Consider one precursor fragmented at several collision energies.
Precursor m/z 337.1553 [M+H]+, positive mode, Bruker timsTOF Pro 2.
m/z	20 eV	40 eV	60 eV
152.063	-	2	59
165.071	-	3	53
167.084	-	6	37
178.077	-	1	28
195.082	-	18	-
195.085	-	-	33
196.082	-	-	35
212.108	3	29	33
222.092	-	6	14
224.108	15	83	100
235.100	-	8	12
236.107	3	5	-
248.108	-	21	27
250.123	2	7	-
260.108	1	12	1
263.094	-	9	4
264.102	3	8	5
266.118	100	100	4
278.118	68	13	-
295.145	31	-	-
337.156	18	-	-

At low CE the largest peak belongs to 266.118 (C17H16NO2+); by high CE, 224.108 (C15H14NO+) is largest.
- Formula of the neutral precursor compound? C20H20N2O3
- Predicted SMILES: CC(=O)N1CC(C(=O)Nc2cccc(-c3ccc4c(c3)CCO4)c2)C1
- Assigned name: 1-acetyl-N-[3-(2,3-dihydro-1-benzofuran-5-yl)phenyl]azetidine-3-carboxamide
